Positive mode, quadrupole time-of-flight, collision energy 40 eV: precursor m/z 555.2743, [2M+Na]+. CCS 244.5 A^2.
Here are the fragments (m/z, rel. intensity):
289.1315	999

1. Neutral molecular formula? C17H18N2O
